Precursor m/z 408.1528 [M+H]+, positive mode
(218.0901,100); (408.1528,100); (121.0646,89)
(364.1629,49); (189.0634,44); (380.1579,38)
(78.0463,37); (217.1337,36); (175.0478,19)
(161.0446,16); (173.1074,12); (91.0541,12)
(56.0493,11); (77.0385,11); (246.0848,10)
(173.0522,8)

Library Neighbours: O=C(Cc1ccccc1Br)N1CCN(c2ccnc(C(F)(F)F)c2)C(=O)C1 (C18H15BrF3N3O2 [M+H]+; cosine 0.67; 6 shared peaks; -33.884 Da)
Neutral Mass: 407.1457
Candidate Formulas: C20H20F3N3O3 (-0.4 ppm), C15H18FN9O4 (-2.6 ppm), C15H24ClF2N7S (-3.7 ppm); 75 CHNOPSFCl formulas within 5 ppm
Formula: C20H20F3N3O3
Fragments: 364.1629 C19H21F3N3O+; 218.0901 C9H11F3N3+; 121.0646 C8H9O+
Name: 4-[3-(4-Methoxyphenyl)propanoyl]-1-[2-(trifluoromethyl)pyridin-4-yl]piperazin-2-one
Smiles: COc1ccc(CCC(=O)N2CCN(c3ccnc(C(F)(F)F)c3)C(=O)C2)cc1
Instrument: Orbitrap ID-X, MSn scans merged into one pseudo-MS2
Collision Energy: stepped or merged NCE 20/30/40/60
